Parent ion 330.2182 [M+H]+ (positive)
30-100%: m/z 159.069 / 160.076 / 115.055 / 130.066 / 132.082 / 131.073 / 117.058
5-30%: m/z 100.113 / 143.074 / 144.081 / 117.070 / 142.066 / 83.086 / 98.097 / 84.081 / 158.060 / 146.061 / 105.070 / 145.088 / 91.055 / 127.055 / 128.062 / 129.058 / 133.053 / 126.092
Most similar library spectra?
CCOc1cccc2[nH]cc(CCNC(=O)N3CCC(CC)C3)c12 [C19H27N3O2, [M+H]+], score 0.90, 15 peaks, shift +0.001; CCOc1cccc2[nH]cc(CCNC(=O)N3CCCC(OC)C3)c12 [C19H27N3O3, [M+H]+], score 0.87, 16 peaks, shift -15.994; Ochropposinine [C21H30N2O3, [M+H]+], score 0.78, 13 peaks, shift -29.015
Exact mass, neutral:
329.2103
Which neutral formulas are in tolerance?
C16H28FN3O3 (-1.7 ppm), C19H27N3O2 (+1.8 ppm), C14H28ClN7 (+4.4 ppm), C13H29F2N3O4 (-5.1 ppm); 20 CHNOPSFCl formulas within 10 ppm
Neutral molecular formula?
C19H27N3O2
What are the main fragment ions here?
160.076 C10H10NO+; 159.069 C10H9NO+; 132.082 C9H10N+; 130.066 C9H8N+; 115.055 C9H7+
Characteristic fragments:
130.066 = indolylmethyl (quinolinium)
Q: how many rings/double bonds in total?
8
Substructures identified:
urea; benzene ring; indole; piperidine
Structure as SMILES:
CCOc1cccc2[nH]cc(CCNC(=O)N3CCCC(C)C3)c12
Instrument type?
Bruker timsTOF Pro 2
CE:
60 eV
CCS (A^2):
172.9
